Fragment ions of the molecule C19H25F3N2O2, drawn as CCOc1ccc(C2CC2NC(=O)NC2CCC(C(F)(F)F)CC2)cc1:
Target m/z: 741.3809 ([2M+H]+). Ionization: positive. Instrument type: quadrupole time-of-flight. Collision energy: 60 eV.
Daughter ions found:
high: m/z 178.1231
mid: m/z 107.0495, 133.0653, 135.0809, 161.0970
low: m/z 150.0914
CCS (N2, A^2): 278.9
